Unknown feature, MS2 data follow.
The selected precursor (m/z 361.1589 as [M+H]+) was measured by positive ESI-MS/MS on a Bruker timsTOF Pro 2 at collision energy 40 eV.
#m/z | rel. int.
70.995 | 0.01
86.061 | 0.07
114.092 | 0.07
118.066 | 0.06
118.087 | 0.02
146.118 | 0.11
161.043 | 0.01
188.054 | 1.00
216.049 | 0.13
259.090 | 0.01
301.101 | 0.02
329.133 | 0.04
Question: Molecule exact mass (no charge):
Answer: 360.1508
Question: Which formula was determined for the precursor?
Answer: C19H25N2O3S+
Question: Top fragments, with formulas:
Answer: 216.049 C12H10NOS+; 188.054 C11H10NS+; 146.118 C7H16NO2+
Question: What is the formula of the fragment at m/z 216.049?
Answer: C12H10NOS+
Question: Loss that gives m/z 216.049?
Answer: C7H15NO2
Question: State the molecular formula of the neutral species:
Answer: C19H24N2O3S
Question: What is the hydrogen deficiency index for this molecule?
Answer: 9
Question: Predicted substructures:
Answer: amide; methoxy; benzene ring; morpholine; thiazole
Question: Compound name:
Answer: 1-[3-(2-methoxyethyl)morpholin-4-yl]-2-[2-(4-methylphenyl)-1,3-thiazol-4-yl]ethan-1-one
Question: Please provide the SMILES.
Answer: c1(-c2ccc(C)cc2)nc(CC(=O)N2CCOCC2CCOC)cs1
